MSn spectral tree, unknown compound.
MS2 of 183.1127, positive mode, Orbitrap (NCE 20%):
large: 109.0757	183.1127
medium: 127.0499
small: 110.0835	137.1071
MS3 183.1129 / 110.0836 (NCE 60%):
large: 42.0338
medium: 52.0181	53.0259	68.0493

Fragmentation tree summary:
C9H15N2O2+, minus C3H5O2 gives C6H10N2+
Question: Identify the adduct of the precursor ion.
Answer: [M+H]+
Question: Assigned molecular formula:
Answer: C9H14N2O2
Question: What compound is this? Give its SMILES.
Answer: Cc1n[nH]c(C)c1CC(C)C(=O)O
